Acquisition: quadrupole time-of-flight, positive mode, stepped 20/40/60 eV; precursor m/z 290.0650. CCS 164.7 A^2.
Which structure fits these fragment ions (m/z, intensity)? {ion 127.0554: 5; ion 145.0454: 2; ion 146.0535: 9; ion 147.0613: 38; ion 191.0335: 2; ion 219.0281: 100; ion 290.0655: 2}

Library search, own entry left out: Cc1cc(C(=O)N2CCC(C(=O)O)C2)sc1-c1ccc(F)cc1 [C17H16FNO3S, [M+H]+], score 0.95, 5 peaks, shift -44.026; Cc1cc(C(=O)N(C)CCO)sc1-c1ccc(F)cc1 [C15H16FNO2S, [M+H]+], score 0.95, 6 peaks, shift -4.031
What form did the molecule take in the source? [M+H-NH3]+
Neutral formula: C15H15FN2O2S
Major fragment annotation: 219.0281 C12H8FOS+
Any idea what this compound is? 2-{1-[5-(4-fluorophenyl)-4-methylthiophen-2-yl]-N-methylformamido}acetamide
SMILES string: N(C)(CC(N)=O)C(=O)c1cc(C)c(-c2ccc(F)cc2)s1
